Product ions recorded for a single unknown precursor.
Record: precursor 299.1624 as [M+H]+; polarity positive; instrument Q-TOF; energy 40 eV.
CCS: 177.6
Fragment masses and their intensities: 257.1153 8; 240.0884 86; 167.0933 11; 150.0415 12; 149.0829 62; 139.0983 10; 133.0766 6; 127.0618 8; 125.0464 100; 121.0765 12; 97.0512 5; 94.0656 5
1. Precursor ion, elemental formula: C15H19N6O+
2. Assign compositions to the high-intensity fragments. 257.1153 C12H13N6O+; 240.0884 C12H10N5O+; 150.0415 C5H4N5O+; 139.0983 C6H11N4+; 133.0766 C8H9N2+; 97.0512 C3H5N4+
3. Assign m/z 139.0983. C6H11N4+
4. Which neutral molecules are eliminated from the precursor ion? C3H6 (propene) to 257.1153
5. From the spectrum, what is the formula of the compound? C15H18N6O
6. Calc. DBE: 10
7. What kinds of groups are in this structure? aniline nitrogen; benzene ring; pyrazole
8. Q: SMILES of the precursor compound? c1cc(C)ccc1-c1noc(-c2c(NC(C)C)n[nH]c2N)n1
